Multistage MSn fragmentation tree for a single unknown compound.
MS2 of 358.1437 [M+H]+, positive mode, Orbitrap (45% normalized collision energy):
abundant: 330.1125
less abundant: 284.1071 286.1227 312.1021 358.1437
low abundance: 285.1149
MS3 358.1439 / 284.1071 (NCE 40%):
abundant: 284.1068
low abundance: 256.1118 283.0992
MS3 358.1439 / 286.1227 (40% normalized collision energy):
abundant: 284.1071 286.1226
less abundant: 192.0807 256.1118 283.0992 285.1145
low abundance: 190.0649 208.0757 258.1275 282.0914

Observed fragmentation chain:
C23H20NO3+, minus C3H6O2 gives C20H14NO+
C23H20NO3+, minus C3H4O2 gives C20H16NO+
- Best-fit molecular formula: C23H19NO3
- Enter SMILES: CCOC(=O)Cc1cc(-c2ccccc2O)nc2ccc3ccccc3c12
